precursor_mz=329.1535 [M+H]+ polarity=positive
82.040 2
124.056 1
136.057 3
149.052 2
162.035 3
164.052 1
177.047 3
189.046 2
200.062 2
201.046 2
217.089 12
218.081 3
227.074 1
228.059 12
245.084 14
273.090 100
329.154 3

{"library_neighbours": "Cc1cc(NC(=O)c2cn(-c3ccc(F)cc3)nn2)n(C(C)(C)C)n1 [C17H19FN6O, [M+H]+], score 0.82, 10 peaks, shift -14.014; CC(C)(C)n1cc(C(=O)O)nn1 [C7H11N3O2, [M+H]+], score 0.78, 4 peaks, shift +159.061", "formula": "C16H17FN6O", "fragments": "273.090 C12H10FN6O+", "smiles": "CC(C)(C)n1cc(NC(=O)c2cn(-c3ccc(F)cc3)nn2)cn1", "instrument": "Bruker timsTOF Pro 2", "collision_energy": "20 eV", "ccs": "187.7"}
